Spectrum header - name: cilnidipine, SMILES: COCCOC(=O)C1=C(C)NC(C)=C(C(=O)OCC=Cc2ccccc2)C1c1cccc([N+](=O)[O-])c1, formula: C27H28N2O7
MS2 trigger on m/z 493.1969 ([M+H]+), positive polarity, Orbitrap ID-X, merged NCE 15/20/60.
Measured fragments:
minor [up to 5%]: 271.085 135.080 [C9H11O+] 107.085 [C8H11+] | intermediate [5 to 30%]: 375.121 119.086 [C9H11+] 115.054 [C9H7+] 91.054 [C7H7+] | dominant [over 30%]: 117.070 [C9H9+]
